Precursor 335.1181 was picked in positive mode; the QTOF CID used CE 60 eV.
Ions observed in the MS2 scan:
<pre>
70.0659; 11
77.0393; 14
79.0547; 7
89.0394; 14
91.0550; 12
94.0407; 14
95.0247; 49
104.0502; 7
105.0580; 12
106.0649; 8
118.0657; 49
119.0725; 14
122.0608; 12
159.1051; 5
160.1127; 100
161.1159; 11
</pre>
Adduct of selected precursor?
[M+H]+
Main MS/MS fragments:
118.0657 C8H8N+; 95.0247 C4H3N2O+; 77.0393 C6H5+
Any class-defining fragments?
91.0550 = benzyl/tropylium; 77.0393 = phenyl; 70.0659 = pyrrolinium (proline/pyrrolidine immonium)
What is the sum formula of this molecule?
C15H18N4O3S
Ring/double-bond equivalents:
9
Structural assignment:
O=C(NCc1ccc(S(=O)(=O)N2CCCC2)cc1)c1cc[nH]n1
